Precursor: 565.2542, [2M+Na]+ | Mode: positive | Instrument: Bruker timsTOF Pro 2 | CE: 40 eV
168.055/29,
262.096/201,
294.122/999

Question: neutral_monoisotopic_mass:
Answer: 271.1321
Question: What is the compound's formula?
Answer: C15H17N3O2
Question: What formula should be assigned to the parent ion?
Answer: C30H34N6NaO4+
Question: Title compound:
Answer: 2-(1-methoxycyclobutyl)-N-(1,6-naphthyridin-5-yl)acetamide
Question: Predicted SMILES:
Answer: COC1(CC(=O)Nc2nccc3ncccc23)CCC1
